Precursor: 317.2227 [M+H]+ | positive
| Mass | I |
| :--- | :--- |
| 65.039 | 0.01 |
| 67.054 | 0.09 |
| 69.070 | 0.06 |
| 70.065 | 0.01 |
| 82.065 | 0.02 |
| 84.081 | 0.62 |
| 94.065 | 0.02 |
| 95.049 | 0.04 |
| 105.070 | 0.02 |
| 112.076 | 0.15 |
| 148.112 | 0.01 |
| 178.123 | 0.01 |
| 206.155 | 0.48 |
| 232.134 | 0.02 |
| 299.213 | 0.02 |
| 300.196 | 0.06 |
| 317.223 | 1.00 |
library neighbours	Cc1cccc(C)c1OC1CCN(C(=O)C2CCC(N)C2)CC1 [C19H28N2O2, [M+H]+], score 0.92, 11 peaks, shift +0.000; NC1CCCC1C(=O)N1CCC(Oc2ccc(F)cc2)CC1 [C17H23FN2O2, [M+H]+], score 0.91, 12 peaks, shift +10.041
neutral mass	316.2151
formula	C19H28N2O2
fragments	300.196 C19H26NO2+; 206.155 C13H20NO+; 112.076 C6H10NO+; 95.049 C6H7O+; 84.081 C5H10N+; 69.070 C5H9+; 67.054 C5H7+
neutral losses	H3N (ammonia) to 300.196
diagnostic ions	84.081 = tetrahydropyridinium (piperidine type)
smiles	Cc1cccc(C)c1OC1CCN(C(=O)C2CCCC2N)CC1
instrument	Bruker timsTOF Pro 2
collision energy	20/40/60 eV combined
ccs	183.8
